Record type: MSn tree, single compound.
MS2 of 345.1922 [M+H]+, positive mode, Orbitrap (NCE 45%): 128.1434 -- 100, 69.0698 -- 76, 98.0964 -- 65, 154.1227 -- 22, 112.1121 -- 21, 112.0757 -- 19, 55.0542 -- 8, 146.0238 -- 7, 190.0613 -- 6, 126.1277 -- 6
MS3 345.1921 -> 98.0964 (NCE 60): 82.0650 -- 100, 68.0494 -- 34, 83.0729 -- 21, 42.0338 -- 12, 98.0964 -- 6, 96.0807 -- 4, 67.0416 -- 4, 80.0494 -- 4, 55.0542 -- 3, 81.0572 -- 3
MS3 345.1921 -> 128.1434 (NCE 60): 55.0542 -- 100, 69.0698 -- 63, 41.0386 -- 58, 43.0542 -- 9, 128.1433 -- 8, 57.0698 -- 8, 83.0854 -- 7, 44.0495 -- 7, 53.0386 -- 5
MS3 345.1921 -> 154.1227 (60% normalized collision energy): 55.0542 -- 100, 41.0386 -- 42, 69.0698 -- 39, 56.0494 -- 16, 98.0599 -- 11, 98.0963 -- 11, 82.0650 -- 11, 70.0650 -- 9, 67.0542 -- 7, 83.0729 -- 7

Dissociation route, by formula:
C18H25N4O3+ -(C12H13N3O3)-> C6H12N+
C18H25N4O3+ -(C10H7N3O3)-> C8H18N+
C18H25N4O3+ -(C9H9N3O2)-> C9H16NO+
{"formula": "C18H24N4O3", "smiles": "CC1CCN(C(=O)Nc2ccc(C3=NNC(=O)CO3)cc2)CC1(C)C"}
